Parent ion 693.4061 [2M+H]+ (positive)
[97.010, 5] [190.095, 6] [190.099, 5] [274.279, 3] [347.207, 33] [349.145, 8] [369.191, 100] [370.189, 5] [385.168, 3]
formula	C18H26N4O3
precursor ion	C36H53N8O6+
fragments	347.207 C18H27N4O3+, 190.099 C10H12N3O+
rdbe	8
smiles	CCOCC(NC(=O)NCc1noc(-c2ccccc2C)n1)C(C)C
name	3-(1-ethoxy-3-methylbutan-2-yl)-1-{[5-(2-methylphenyl)-1,2,4-oxadiazol-3-yl]methyl}urea
instrument	Bruker timsTOF Pro 2
collision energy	20/40/60 eV combined
ccs	253.6
